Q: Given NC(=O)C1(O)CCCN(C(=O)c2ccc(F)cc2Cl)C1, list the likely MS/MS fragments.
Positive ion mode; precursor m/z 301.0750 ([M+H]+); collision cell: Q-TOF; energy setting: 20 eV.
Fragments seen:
strong (>30%): 156.9860 [C7H3ClFO+] 256.0543 [C12H12ClFNO2+] 301.0758 [C13H15ClFN2O3+]
medium (5-30%): 127.0873 [C6H11N2O+]
weak (<5%): 283.0643 [C13H13ClFN2O2+] 84.0811 [C5H10N+]
